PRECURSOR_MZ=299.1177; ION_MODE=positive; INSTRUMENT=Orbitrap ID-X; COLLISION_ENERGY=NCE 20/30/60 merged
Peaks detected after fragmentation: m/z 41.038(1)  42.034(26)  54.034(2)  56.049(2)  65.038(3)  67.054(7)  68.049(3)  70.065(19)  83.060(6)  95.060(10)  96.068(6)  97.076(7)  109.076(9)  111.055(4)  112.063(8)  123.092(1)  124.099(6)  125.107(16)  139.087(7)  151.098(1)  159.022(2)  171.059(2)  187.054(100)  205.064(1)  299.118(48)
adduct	[M+H]+
fragments	187.054 C7H11N2O2S+, 125.107 C7H13N2+, 112.063 C5H8N2O+, 109.076 C6H9N2+, 97.076 C5H9N2+, 95.060 C5H7N2+, 70.065 C4H8N+, 42.034 C2H4N+
formula	C12H18N4O3S
rdbe	6
smiles	CCn1nc(C)c(S(=O)(=O)NCCc2cnoc2)c1C
